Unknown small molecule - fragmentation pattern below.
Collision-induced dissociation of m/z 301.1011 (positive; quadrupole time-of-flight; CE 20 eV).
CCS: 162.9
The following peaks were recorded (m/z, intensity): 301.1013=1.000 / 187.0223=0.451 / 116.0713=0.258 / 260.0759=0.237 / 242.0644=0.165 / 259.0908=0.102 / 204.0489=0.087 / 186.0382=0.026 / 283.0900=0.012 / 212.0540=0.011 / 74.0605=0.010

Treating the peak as [M+H]+ leaves a neutral of 301.1011 - 1.0073 = 300.0938 Da.
formula_candidates=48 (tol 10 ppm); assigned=C16H16N2O2S; error=+1.9 ppm; rdbe=10
Explained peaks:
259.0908 C14H15N2OS+, loss of ketene (C2H2O)
242.0644 C14H12NOS+, loss of C2H5NO
204.0489 C11H10NOS+, loss of C5H7NO
187.0223 C11H7OS+, loss of C5H10N2O
Substructures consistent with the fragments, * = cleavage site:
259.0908 *N1CC(NC(=O)c2cscc2-c2ccccc2)C1
242.0644 *CC(C*)NC(=O)c1cscc1-c1ccccc1
204.0489 *NC(=O)c1cscc1-c1ccccc1
187.0223 *C(=O)c1cscc1-c1ccccc1
Compound: CC(=O)N1CC(NC(=O)c2cscc2-c2ccccc2)C1; Formula: C16H16N2O2S
